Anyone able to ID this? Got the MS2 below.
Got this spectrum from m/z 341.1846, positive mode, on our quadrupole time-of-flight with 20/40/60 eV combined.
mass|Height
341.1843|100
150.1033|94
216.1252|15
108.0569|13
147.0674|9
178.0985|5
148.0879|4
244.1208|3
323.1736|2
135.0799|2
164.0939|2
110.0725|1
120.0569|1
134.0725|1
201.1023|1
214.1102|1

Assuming [M+H]+, subtracting the adduct gives 341.1846 - 1.0073 = 340.1773 Da for the neutral.
40 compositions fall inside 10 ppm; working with C16H20N8O (+3.9 ppm; RDBE 11).
Assigned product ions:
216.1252 C11H14N5+, loss of C5H7N3O
178.0985 C9H12N3O+, loss of C7H9N5
150.1033 C8H12N3+, loss of C8H9N5O
148.0879 C8H10N3+, loss of C8H11N5O
147.0674 C7H7N4+, loss of C9H14N4O
108.0569 C5H6N3+, loss of C11H15N5O
Proposed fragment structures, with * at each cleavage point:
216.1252 *CCCC(*)Nc1nc(C)nc2c1cnn2C
178.0985 *C1CCCN(c2ccn(C)n2)C1=O
147.0674 *c1nc(C)nc2c1cnn2C
108.0569 *CN(*)c1ccn(C)n1
These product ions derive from Cc1nc(NC2CCCN(c3ccn(C)n3)C2=O)c2cnn(C)c2n1, molecular formula C16H20N8O.
